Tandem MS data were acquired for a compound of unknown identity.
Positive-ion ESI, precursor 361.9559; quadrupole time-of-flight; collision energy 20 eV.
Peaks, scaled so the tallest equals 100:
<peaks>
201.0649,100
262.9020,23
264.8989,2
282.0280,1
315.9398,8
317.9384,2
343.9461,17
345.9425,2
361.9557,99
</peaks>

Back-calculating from [M+H]+, 361.9559 - 1.0073 yields a neutral mass of 360.9486 Da.
Elemental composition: C9H8BrN5O4S, +1.6 ppm, RDBE 8.
Identify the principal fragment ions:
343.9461 C9H7BrN5O3S+, loss of water (H2O)
262.9020 C7H4BrO4S+, loss of C2H5N5
Which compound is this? 2-bromo-5-[(2-methyl-2H-1,2,3,4-tetrazol-5-yl)sulfamoyl]benzoic acid, C9H8BrN5O4S, SMILES Cn1nnc(NS(=O)(=O)c2ccc(Br)c(C(=O)O)c2)n1.
